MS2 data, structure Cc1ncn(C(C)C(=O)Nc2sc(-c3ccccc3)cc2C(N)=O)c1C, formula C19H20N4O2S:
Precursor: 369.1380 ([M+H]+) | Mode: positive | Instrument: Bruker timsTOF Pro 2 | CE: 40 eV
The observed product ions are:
m/z 97.077 = 9 | 200.053 = 2 | 202.033 = 4 | 214.033 = 9 | 228.049 = 100 | 256.044 = 8
